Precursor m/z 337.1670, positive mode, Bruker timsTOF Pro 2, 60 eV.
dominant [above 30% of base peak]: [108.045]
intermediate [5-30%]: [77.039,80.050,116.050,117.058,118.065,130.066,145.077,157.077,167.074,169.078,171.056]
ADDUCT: [M+H]+
FORMULA: C19H20N4O2
PRECURSOR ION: C19H21N4O2+
FRAGMENTS: 171.056 C10H7N2O+; 167.074 C12H9N+; 108.045 C6H6NO+
RDBE: 12
GROUPS: amide, benzene ring, pyrazole
SMILES: Cn1cccc1C(=O)NC1CCOC1c1ccnn1-c1ccccc1
NAME: rac-1-methyl-N-[(2R,3R)-2-(1-phenyl-1H-pyrazol-5-yl)oxolan-3-yl]-1H-pyrrole-2-carboxamide
